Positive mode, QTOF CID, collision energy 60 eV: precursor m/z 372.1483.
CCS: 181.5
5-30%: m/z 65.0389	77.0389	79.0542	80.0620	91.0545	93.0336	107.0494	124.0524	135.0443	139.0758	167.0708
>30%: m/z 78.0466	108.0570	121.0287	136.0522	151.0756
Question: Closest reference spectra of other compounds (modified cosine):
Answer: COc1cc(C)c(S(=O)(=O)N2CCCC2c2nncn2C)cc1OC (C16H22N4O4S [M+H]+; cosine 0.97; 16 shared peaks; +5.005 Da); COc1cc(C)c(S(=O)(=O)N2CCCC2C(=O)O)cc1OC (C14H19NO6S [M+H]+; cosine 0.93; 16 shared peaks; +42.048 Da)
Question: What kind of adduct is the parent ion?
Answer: [M+H]+
Question: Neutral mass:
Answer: 371.1403
Question: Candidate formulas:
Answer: C12H20F3N5O5 (-1.7 ppm), C12H24Cl2FN7O (+1.8 ppm), C17H25NO6S (+2.1 ppm), C15H22ClF4N3O (+6.1 ppm); 78 CHNOPSFCl formulas within 10 ppm
Question: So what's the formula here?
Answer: C17H25NO6S
Question: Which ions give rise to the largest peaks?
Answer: 151.0756 C9H11O2+, 136.0522 C8H8O2+, 121.0287 C7H5O2+, 108.0570 C7H8O+, 78.0466 C6H6+
Question: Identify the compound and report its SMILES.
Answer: CCOC(=O)C1CCCCN1S(=O)(=O)c1cc(OC)c(OC)cc1C
